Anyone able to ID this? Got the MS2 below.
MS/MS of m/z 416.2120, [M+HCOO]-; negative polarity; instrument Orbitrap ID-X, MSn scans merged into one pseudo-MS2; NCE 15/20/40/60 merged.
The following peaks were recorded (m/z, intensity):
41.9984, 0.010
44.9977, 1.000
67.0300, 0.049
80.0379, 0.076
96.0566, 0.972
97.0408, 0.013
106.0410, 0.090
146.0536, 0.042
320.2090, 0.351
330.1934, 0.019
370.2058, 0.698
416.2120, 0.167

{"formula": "C17H27F2N5O2", "rdbe": "6", "smiles": "O=C(NCc1nccn1C(F)F)NCC1(N2CCOCC2)CCCCC1"}
